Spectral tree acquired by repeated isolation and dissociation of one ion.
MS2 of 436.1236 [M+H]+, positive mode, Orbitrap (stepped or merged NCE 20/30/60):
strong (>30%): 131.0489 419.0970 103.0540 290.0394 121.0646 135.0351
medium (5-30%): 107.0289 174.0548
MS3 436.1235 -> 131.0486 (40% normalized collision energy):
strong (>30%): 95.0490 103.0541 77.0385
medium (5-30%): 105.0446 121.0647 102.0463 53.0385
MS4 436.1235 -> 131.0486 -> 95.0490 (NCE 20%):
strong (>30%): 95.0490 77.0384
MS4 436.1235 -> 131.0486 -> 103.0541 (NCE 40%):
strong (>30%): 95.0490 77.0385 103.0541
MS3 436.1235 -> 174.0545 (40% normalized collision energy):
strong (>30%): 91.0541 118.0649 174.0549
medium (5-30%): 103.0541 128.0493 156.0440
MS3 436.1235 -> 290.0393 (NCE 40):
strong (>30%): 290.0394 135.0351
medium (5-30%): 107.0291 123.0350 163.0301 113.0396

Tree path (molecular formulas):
C22H19FN5O2S+ -(C13H12FN5OS)-> C9H7O+ -(C3)-> C6H7O+
C22H19FN5O2S+ -(C13H12FN5OS)-> C9H7O+ -(CO)-> C8H7+
C22H19FN5O2S+ -(C12H11FN4S)-> C10H8NO2+
Anyone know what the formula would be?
C22H18FN5O2S
Structure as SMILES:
n1c(C(=O)NCCc2cccc(C(N)=O)c2)nc(-c2cccs2)n1-c1cccc(F)c1
